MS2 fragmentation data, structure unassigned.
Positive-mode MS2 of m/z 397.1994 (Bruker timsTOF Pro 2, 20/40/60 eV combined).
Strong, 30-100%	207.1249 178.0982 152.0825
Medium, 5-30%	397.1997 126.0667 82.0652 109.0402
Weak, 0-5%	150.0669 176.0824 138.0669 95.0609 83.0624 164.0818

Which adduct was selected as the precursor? [M+H]+
MolecularFormula: C20H24N6O3
Which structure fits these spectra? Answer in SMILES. CCOc1ccc(-c2noc(CN3CCN(c4nccc(OC)n4)CC3)n2)cc1
